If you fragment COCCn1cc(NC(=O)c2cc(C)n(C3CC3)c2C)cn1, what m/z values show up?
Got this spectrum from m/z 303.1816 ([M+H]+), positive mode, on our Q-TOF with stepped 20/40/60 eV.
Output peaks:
- dominant (over 30%): 136.1126 162.0923 303.1820
- intermediate (5 to 30%): 94.0658 120.0451 121.0527
- minor (up to 5%): 122.0601 134.0969
